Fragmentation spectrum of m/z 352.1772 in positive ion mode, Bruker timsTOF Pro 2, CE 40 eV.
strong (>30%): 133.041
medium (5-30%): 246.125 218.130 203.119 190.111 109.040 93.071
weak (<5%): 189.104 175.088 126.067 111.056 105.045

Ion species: [M+H]+. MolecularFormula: C19H21N5O2. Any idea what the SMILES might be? Cn1c(C#N)ccc1C(=O)N1CC2CCCC2(c2nnc(C3CC3)o2)C1.
